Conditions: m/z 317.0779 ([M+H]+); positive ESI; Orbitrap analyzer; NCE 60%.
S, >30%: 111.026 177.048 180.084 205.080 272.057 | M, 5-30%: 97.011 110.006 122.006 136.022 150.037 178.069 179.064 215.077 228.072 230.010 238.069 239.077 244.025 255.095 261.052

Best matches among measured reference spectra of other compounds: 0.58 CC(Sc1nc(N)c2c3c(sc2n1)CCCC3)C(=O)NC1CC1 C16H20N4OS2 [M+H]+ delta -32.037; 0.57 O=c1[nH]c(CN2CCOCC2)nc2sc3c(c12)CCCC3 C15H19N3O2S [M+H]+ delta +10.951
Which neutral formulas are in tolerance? C16H16N2OS2 (+0.7 ppm), C13H12ClF3N4 (+1.2 ppm), C8H10ClFN10O (-1.7 ppm), C11H11F3N6S (-3.7 ppm); 36 CHNOPSFCl formulas within 5 ppm
Give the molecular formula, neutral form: C16H16N2OS2
Key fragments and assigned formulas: 180.084 C10H14NS+; 177.048 C9H9N2S+; 111.026 C6H7S+
Substructure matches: lactam, thiophene
Assigned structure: CC1N=C(c2cccs2)c2c(sc3c2CCCC3)NC1=O
Which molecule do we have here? 12-methyl-14-(thiophen-2-yl)-8-thia-10,13-diazatricyclo[7.5.0.0,2,7]tetradeca-1(9),2(7),13-trien-11-one
